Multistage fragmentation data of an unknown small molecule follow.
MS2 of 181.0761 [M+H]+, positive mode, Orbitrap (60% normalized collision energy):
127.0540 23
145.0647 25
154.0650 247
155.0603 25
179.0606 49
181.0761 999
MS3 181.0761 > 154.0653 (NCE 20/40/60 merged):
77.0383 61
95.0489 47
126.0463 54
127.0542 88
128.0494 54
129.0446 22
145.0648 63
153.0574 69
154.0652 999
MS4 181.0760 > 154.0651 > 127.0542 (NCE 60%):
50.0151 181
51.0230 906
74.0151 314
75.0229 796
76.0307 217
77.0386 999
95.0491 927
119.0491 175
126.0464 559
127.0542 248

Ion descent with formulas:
C12H9N2+ -(CHN)-> C11H8N+ -(CHN)-> C10H7+
Q: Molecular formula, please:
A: C12H8N2
Q: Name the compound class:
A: Phenanthrolines
Q: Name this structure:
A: 1,10-phenanthroline
Q: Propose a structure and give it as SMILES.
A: c1cnc2c(c1)ccc1cccnc12
